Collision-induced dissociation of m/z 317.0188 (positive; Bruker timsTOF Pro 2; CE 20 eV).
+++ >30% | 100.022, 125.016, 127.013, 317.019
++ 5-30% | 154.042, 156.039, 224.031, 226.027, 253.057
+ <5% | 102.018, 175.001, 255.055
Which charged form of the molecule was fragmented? [M+H]+
Annotated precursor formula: C12H14ClN2O2S2+
Assigned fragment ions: 125.016 C7H6Cl+, 100.022 C4H6NS+
Which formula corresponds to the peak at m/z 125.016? C7H6Cl+
Suggest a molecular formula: C12H13ClN2O2S2
List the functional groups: sulfonamide; benzene ring; thiazole; aryl chloride
Output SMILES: C(CNS(=O)(=O)Cc1ccccc1Cl)c1nccs1
